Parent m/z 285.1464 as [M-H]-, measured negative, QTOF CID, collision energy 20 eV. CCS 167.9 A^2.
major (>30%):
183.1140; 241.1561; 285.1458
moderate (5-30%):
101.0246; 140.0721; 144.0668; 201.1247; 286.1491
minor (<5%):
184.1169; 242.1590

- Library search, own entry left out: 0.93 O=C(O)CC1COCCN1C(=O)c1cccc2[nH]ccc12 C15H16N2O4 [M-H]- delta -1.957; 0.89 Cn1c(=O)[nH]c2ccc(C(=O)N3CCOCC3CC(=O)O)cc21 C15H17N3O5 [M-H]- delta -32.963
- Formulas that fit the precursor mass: C13H22N2O5 (+2.8 ppm), C16H27ClS (+5.2 ppm), C12H23N4O2P (-7.6 ppm); 18 CHNOPSFCl formulas within 10 ppm
- Which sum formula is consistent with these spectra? C13H22N2O5
- 2D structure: CC(C)(C)C(=O)NCC(=O)N1CCOCC1CC(=O)O
